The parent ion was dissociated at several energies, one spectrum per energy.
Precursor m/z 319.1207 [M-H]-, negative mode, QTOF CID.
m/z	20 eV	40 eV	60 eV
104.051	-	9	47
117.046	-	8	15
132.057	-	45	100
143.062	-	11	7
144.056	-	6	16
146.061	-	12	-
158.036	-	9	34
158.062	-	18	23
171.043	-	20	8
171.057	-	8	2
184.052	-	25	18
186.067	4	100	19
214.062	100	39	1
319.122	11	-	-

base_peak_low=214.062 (C11H8N3O2-); base_peak_high=132.057 (C7H6N3-)
Fragments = 214.062 C11H8N3O2-, 186.067 C10H8N3O-, 184.052 C10H6N3O-, 158.062 C10H8NO-, 158.036 C8H4N3O-, 146.061 C9H8NO-, 144.056 C8H6N3-, 143.062 C9H7N2-
Formula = C18H16N4O2
Smiles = [nH]1cc2ccc(NC(=O)C3CC(=O)N(c4ccccc4)C3)cc2n1
